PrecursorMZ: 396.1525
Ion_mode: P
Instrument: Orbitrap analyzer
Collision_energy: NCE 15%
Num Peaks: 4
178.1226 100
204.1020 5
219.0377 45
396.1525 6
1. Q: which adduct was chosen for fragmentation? [M+H]+
2. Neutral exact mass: 395.1457
3. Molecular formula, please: C19H20F3N3O3
4. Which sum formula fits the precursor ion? C19H21F3N3O3+
5. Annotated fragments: 219.0377 C8H6F3N2O2+, 204.1020 C12H14NO2+, 178.1226 C11H16NO+
6. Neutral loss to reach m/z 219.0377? C11H15NO
7. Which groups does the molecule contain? urea, benzene ring, pyridine, morpholine, trifluoromethyl
8. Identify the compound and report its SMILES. O=C(Nc1cccn(CC(F)(F)F)c1=O)N1CCOC(Cc2ccccc2)C1
